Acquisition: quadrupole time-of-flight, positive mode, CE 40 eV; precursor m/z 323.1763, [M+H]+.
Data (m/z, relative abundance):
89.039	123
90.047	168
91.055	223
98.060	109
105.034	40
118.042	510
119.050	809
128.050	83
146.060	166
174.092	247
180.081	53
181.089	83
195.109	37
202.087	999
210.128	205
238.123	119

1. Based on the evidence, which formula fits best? C20H22N2O2
2. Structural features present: amide; lactam; benzene ring
3. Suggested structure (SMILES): CCc1cccc(NC(=O)c2ccc(CN3CCCC3=O)cc2)c1
4. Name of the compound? N-(3-ethylphenyl)-4-[(2-oxopyrrolidin-1-yl)methyl]benzamide
